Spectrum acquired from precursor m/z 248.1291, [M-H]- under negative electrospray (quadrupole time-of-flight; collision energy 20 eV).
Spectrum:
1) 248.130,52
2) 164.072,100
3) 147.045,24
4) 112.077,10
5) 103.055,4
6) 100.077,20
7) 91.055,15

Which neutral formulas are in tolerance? C14H19NO3 (-0.5 ppm), C9H20ClN5O (+3.0 ppm), C8H20N5O2P (+3.7 ppm), C12H18F3NO (+9.3 ppm); 8 CHNOPSFCl formulas within 10 ppm
Assigned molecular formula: C14H19NO3
Q: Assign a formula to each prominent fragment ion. 164.072 C9H10NO2-; 147.045 C9H7O2-; 112.077 C6H10NO-; 100.077 C5H10NO-; 91.055 C7H7-
Canonical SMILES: CCCCC(=O)NC(Cc1ccccc1)C(=O)O
